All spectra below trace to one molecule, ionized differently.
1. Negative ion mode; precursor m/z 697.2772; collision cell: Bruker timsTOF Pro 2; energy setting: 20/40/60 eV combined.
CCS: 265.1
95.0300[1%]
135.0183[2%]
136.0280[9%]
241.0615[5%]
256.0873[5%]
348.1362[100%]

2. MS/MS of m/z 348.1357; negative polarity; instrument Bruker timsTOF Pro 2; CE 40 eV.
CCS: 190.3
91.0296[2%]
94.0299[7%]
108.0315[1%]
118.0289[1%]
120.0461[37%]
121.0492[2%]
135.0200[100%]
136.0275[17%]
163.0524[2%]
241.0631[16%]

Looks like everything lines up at 349.1422 from 697.2772 as [2M-H]-; 349.1430 from 348.1357 as [M-H]- neutral.
formula: C20H19N3O3
fragments: from the [2M-H]- precursor, 348.1362 C20H18N3O3-, 241.0615 C13H9N2O3-
smiles: CC(NC(=O)c1ccc(O)nc1)c1ccc(OCc2cccnc2)cc1
